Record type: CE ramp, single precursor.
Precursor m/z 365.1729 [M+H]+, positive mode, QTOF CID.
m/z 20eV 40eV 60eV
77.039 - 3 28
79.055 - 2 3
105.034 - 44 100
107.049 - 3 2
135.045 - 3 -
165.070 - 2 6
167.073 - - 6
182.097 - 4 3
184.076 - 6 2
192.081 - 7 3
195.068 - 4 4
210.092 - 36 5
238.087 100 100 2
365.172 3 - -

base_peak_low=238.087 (C15H12NO2+); base_peak_high=105.034 (C7H5O+)
FRAGMENTS: 238.087 C15H12NO2+, 210.092 C14H12NO+, 105.034 C7H5O+, 77.039 C6H5+
FORMULA: C19H20N6O2
SMILES: Cc1ccc(C(=O)NC(C)c2nnnn2C)cc1NC(=O)c1ccccc1
